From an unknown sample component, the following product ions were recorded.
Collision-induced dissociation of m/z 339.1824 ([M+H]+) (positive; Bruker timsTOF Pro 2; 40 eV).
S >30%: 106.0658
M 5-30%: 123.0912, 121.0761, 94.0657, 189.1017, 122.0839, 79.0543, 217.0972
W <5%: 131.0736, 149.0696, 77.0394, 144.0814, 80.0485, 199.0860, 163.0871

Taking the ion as [M+H]+, the neutral mass is 339.1824 - 1.0073 = 338.1751 Da.
Of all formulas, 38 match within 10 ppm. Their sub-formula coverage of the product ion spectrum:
C12H22N10S +0.5 ppm, 100%
C19H22N4O2 +2.5 ppm, 100%
C12H19FN10O +7.1 ppm, 100%
C14H20F2N8 -8.2 ppm, 100%
Coverage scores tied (C19H22N4O2, C12H22N10S); formula set to C19H22N4O2 (+2.5 ppm, RDBE 11).
Assign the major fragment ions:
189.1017 C11H13N2O+, loss of C8H10N2O
123.0912 C7H11N2+, loss of C12H12N2O2
121.0761 C7H9N2+, loss of C12H14N2O2
106.0658 C7H8N+, loss of C12H15N3O2
94.0657 C6H8N+, loss of C13H15N3O2
It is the C19H22N4O2 compound drawn as Cc1cnccc1CNC(=O)C1CC1C(=O)NCc1ccncc1C.
